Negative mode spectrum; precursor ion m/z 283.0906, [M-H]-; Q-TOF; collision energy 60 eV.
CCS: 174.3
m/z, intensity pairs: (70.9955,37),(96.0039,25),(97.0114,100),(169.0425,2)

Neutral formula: C16H16N2OS. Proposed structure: O=C(Nc1ccc(C(C)(C)C#N)cc1)c1sccc1C. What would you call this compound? N-[4-(1-cyano-1-methylethyl)phenyl]-3-methylthiophene-2-carboxamide.
